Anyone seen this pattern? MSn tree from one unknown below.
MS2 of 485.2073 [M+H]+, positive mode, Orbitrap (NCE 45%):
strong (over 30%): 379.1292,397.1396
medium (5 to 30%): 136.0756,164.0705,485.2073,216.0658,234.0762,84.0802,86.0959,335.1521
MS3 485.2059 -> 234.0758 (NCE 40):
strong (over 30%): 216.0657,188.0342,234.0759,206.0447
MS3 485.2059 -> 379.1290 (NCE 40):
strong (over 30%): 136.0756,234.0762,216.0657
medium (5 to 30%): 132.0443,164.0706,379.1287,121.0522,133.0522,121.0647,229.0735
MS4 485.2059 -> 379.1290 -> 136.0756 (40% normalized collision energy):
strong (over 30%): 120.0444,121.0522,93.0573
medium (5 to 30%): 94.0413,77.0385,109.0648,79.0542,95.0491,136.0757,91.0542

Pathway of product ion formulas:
C29H29N2O5+ -(C8H10)-> C21H19N2O5+ -(C13H9NO4)-> C8H10NO+
- What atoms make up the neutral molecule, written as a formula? C29H28N2O5
- Candidate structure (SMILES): CCOc1ccc2c(c1)c(=O)c(C(=O)c1ccc(CC)cc1)cn2CC(=O)Nc1ccccc1OC
